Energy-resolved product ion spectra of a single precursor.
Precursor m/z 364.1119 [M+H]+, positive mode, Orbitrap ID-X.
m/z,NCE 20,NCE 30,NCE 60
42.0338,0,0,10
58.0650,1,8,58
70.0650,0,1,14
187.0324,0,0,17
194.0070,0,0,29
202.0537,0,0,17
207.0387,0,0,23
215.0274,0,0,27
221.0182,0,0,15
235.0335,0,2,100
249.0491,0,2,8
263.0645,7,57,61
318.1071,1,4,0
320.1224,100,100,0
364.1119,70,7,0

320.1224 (C16H19FN3OS+) is most intense at low collision energy but is overtaken by 235.0335 (C11H8FN2OS+) at high collision energy.
Q: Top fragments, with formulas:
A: 320.1224 C16H19FN3OS+, 263.0645 C13H12FN2OS+, 235.0335 C11H8FN2OS+, 221.0182 C10H6FN2OS+, 215.0274 C11H7N2OS+, 207.0387 C10H8FN2S+, 194.0070 C9H5FNOS+, 70.0650 C4H8N+
Q: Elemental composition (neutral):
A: C17H18FN3O3S
Q: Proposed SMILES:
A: CN1CCN(c2c(F)cc3c(=O)c(C(=O)O)cn4c3c2SCC4)CC1
Q: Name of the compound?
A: Rufloxacin
